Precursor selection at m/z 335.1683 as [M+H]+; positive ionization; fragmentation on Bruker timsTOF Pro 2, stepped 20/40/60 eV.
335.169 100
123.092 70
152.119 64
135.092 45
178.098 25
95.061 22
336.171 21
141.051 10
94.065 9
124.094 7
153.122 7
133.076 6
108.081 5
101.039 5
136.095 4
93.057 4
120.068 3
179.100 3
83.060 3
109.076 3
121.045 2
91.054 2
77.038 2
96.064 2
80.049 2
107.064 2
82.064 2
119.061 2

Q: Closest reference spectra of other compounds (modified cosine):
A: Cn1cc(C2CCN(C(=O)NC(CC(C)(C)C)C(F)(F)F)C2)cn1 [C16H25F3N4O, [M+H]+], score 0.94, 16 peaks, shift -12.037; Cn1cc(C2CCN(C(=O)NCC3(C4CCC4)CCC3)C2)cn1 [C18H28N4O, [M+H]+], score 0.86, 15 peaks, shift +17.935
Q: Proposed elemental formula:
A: C17H20F2N4O
Q: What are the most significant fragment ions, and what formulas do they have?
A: 178.098 C9H12N3O+, 152.119 C8H14N3+, 135.092 C8H11N2+, 123.092 C7H11N2+, 95.061 C5H7N2+
Q: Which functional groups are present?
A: urea, benzene ring, pyrrolidine, pyrazole, aryl fluoride
Q: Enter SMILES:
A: c1nn(C)cc1C1CCN(C(=O)NCCc2ccc(F)c(F)c2)C1
Q: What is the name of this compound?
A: N-[2-(3,4-difluorophenyl)ethyl]-3-(1-methyl-1H-pyrazol-4-yl)pyrrolidine-1-carboxamide
